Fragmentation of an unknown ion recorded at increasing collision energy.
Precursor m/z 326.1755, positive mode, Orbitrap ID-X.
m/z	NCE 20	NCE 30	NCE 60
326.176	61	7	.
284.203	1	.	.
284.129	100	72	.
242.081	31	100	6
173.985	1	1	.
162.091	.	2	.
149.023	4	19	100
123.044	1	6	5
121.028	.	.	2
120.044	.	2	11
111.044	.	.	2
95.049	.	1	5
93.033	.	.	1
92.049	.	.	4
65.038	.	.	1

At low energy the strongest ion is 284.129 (C17H18NO3+), but at high energy 149.023 (C8H5O3+) outgrows it.
adduct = [M+H]+
fragments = 284.129 C17H18NO3+; 242.081 C14H12NO3+; 149.023 C8H5O3+; 120.044 C7H6NO+
formula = C20H23NO3
smiles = CC(C)c1cccc(C(C)C)c1NC(=O)c1ccc2c(c1)OCO2
